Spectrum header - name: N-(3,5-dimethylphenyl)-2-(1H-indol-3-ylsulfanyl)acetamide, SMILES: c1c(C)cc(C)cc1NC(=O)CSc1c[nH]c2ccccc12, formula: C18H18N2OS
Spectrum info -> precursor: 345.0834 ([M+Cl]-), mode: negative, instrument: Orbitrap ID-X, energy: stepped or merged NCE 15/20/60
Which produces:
S [over 30%]: [147.0150, 309.1066]
M [5 to 30%]: [116.0506, 160.0228]
W [up to 5%]: [247.1247]
